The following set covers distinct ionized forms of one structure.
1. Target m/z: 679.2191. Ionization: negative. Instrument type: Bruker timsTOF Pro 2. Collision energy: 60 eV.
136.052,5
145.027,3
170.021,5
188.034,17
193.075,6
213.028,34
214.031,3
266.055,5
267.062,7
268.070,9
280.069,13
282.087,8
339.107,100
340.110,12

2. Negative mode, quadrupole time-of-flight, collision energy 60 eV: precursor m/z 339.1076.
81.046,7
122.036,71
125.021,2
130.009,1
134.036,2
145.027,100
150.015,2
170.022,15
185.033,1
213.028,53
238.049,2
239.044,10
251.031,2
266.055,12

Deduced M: 340.1132 from 679.2191 as [2M-H]-, 340.1149 from 339.1076 as [M-H]-.
Formula: C15H15F3N4O2
Fragments: from the [M-H]- precursor, 266.055 C12H7F3N3O-, 239.044 C11H6F3N2O-, 170.022 C8H3F3N-, 145.027 C7H4F3-, 122.036 C5H4N3O-
Smiles: c1cc(C(F)(F)F)ccc1C(=O)Nc1cc(C)n(CC(=O)NC)n1
